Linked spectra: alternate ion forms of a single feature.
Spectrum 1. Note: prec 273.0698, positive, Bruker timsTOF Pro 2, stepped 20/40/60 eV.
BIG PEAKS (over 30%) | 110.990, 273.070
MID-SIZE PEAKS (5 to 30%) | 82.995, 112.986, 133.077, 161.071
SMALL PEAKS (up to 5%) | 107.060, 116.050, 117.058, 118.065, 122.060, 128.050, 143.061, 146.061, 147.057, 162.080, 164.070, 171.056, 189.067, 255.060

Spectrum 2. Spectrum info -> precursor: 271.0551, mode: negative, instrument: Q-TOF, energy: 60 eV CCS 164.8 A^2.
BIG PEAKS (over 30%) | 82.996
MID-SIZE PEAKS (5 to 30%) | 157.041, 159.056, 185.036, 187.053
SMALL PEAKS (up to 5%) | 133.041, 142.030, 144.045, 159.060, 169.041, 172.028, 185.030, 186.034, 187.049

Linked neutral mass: 272.0625 from 273.0698 as [M+H]+, 272.0624 from 271.0551 as [M-H]-
FORMULA: C14H12N2O2S
FRAGMENTS: from the [M-H]- precursor, 187.049 C10H7N2O2-, 159.056 C9H7N2O-, 157.041 C9H5N2O-, 142.030 C9H4NO-, 82.996 C4H3S-
SMILES: O=C1CCc2cc(NC(=O)c3cccs3)ccc2N1
